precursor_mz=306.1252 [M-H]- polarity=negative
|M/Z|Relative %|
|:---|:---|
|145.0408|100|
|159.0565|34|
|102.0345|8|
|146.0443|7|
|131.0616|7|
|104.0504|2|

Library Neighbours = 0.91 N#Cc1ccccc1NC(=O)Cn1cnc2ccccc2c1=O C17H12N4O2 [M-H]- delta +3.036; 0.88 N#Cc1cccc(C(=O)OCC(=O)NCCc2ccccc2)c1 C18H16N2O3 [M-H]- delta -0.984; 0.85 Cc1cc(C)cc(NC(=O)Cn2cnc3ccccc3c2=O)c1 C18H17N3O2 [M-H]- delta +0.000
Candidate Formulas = C18H17N3O2 (+1.3 ppm), C15H18FN3O3 (-2.4 ppm), C15H21ClF3N (+3.3 ppm); 31 CHNOPSFCl formulas within 10 ppm
Formula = C18H17N3O2
Smiles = Cc1cccc(C)c1NC(=O)Cn1cnc2ccccc2c1=O
Instrument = Bruker timsTOF Pro 2
Collision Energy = 40 eV
Ccs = 174.7
